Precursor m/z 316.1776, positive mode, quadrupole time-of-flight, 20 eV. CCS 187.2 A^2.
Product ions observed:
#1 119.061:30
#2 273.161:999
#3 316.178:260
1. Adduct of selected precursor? [M+H]+
2. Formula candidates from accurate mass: C8H23ClFN9O (+1.6 ppm), C16H21N5O2 (+2.5 ppm), C11H27FN3O4P (-6.3 ppm), C13H22F5N3 (-9.7 ppm); 23 CHNOPSFCl formulas within 10 ppm
3. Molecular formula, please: C16H21N5O2
4. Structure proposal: CCC(OC1CCCC1)C(=O)Nc1ccc(-c2nnn[nH]2)cc1
5. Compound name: 2-(cyclopentyloxy)-N-[4-(1H-1,2,3,4-tetrazol-5-yl)phenyl]butanamide
